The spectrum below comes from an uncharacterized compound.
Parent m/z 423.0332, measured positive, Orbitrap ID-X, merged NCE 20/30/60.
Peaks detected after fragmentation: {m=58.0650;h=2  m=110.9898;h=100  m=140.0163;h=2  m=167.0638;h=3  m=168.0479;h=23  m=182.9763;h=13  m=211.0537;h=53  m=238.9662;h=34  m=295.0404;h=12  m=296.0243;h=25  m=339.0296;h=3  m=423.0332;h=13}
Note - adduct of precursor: [M+H]+. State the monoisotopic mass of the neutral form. 422.0259. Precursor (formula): C19H17Cl2N2O3S+. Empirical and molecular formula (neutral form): C19H16Cl2N2O3S. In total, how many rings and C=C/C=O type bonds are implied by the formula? 12. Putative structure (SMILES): c1(C(=O)NCCCNC(=O)c2ccc(-c3ccc(Cl)c(Cl)c3)o2)cccs1.
